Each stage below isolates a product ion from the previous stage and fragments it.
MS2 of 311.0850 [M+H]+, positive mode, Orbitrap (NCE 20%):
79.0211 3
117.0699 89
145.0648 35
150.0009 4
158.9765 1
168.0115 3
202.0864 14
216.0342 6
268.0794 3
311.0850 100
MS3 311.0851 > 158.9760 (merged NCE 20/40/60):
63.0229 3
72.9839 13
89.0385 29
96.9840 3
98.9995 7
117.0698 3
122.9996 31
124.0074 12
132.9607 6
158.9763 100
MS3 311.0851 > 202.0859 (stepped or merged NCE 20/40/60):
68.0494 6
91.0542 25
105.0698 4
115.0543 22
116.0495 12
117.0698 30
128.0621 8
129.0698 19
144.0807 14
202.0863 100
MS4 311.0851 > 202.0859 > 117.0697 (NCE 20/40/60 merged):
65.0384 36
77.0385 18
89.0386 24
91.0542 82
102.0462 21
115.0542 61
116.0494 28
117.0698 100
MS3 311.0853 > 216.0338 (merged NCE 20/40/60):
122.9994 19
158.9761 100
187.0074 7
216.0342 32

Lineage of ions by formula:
C17H15N2O2S+ -(C6H7O)-> C11H8N2OS+
FORMULA	C17H14N2O2S
SMILES	O=C(Nc1cc(-c2ccsc2)no1)C1(c2ccccc2)CC1
NAME	1-PHENYL-N-[3-(THIOPHEN-3-YL)-1,2-OXAZOL-5-YL]CYCLOPROPANE-1-CARBOXAMIDE
